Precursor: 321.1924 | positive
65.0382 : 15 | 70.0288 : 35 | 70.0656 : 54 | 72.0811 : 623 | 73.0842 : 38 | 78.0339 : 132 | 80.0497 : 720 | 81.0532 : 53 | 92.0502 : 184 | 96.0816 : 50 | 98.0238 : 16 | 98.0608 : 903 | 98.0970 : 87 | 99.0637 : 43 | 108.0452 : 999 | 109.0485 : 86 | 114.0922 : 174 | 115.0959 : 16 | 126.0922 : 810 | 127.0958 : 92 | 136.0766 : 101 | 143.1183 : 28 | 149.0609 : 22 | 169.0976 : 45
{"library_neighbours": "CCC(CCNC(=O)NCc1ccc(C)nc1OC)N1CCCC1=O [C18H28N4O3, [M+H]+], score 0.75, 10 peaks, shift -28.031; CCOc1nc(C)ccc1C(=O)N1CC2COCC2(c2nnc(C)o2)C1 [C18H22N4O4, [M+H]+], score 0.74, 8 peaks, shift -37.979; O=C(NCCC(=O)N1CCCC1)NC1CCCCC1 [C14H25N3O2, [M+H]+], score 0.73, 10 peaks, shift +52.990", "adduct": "[M+H]+", "formula": "C16H24N4O3", "smiles": "CCOc1ncccc1CNC(=O)NCCC(=O)N1CCCC1", "name": "1-[(2-ethoxypyridin-3-yl)methyl]-3-[3-oxo-3-(pyrrolidin-1-yl)propyl]urea", "instrument": "Bruker timsTOF Pro 2", "collision_energy": "60 eV", "ccs": "180.0"}
